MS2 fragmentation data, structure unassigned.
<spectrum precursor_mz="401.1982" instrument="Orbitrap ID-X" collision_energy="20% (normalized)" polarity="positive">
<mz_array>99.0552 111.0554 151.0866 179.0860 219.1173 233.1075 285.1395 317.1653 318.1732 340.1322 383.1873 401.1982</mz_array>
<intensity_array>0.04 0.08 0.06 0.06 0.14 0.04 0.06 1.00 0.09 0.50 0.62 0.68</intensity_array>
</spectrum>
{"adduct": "[M+H]+", "neutral_losses": "H2O (water) to 383.1873", "formula": "C24H24N4O2", "smiles": "Cc1[nH]nc2c1C(c1cc(CO)cc(-c3ccccc3)c1)(C(C)C)C(C#N)=C(N)O2", "name": "SHIN1"}
